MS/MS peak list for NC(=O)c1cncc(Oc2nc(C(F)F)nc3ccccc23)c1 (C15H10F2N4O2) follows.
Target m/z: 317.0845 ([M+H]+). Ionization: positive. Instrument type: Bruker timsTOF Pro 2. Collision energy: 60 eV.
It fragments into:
pic 204.0566 / 5
pic 179.0608 / 8
pic 177.0446 / 6
pic 167.0610 / 4
pic 152.0500 / 5
pic 140.0506 / 6
pic 139.0506 / 6 <C6H7N2O2+>
pic 129.0452 / 100 <C8H5N2+>
pic 121.0400 / 5 <C6H5N2O+>
pic 102.0343 / 44
pic 96.0446 / 5 <C5H6NO+>
pic 93.0450 / 7 <C5H5N2+>
